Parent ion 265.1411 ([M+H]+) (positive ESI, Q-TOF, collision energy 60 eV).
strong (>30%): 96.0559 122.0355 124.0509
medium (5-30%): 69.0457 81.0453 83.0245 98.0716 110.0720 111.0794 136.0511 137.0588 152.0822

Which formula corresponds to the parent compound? C11H16N6O2
Notes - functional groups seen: urea, pyrazole
Connectivity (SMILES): c1(CNC(=O)Nc2cc(CC)nn2C)nc(C)no1
